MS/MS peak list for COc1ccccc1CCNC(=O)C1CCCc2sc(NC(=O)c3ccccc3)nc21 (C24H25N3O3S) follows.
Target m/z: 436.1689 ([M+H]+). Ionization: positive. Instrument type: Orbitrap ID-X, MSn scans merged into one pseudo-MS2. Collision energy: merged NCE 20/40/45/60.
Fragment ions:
over 30%: 51.023 [C4H3+] / 77.038 [C6H5+] / 79.054 [C6H7+] / 95.049 [C6H7O+] / 105.033 [C7H5O+] / 105.070 [C8H9+] / 135.080 [C9H11O+] / 436.168 [C24H26N3O3S+]
5 to 30%: 53.039 [C4H5+] / 91.054 [C7H7+] / 103.054 [C8H7+] / 105.045 / 257.074 [C14H13N2OS+]
up to 5%: 50.015 [C4H2+] / 120.057 [C8H8O+] / 285.069 [C15H13N2O2S+]
